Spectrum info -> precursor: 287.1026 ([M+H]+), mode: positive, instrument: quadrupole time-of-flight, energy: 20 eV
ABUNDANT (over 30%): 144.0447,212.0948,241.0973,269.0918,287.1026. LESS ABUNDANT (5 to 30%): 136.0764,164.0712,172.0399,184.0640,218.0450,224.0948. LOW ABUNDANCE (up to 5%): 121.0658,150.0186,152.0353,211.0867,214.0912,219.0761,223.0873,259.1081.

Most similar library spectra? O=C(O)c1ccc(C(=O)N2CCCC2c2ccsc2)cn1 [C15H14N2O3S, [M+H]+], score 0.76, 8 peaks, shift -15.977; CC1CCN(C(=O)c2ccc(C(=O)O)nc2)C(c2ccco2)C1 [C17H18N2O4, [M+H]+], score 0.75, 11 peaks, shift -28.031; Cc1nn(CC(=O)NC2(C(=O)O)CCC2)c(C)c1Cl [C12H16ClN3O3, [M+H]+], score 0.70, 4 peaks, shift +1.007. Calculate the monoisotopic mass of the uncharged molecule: 286.0954. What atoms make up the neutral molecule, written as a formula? C15H14N2O4. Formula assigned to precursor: C15H15N2O4+. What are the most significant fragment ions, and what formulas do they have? 269.0918 C15H13N2O3+, 241.0973 C14H13N2O2+, 212.0948 C13H12N2O+, 184.0640 C11H8N2O+, 172.0399 C10H6NO2+, 164.0712 C9H10NO2+, 144.0447 C9H6NO+, 136.0764 C8H10NO+. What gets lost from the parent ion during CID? H2O (water) to 269.0918, CH2O2 (formic acid (or H2O + CO)) to 241.0973. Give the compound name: 5-[2-(furan-2-yl)pyrrolidine-1-carbonyl]pyridine-2-carboxylic acid. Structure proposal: C1CCC(c2ccco2)N1C(=O)c1ccc(C(=O)O)nc1.
